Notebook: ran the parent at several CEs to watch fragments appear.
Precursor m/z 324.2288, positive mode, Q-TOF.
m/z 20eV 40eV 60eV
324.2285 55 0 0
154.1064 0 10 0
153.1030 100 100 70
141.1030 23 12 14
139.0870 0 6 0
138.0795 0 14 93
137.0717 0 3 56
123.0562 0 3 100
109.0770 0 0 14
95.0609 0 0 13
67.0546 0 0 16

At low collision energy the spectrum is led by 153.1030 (C8H13N2O+); at high energy, 123.0562 (C6H7N2O+) takes over.
Q: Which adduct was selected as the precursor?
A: [M+H]+
Q: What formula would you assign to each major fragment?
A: 153.1030 C8H13N2O+, 141.1030 C7H13N2O+, 138.0795 C7H10N2O+, 137.0717 C7H9N2O+, 123.0562 C6H7N2O+, 109.0770 C6H9N2+, 95.0609 C5H7N2+, 67.0546 C5H7+
Q: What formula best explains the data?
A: C17H29N3O3
Q: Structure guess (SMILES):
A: CCc1nn(C)c(OC)c1CNC(=O)C1CCCOC1C(C)C
